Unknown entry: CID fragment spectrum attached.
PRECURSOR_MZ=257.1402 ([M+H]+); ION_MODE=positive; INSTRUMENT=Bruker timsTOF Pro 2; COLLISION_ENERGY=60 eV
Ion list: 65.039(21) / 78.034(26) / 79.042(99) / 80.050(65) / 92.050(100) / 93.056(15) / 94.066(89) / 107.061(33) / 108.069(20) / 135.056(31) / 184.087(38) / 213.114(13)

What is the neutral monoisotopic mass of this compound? 256.1324
The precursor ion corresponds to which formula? C14H17N4O+
Write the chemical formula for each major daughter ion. 184.087 C11H10N3+, 135.056 C7H7N2O+, 107.061 C6H7N2+, 94.066 C6H8N+, 92.050 C6H6N+, 80.050 C5H6N+, 79.042 C5H5N+, 78.034 C5H4N+
Which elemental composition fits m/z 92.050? C6H6N+
Product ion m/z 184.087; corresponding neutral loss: C3H7NO
Suggest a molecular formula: C14H16N4O
Double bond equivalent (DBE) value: 9
Structural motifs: amide, pyridine
What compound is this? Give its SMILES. N(C)(C)c1cc(C(=O)Nc2ccc(C)cn2)ccn1
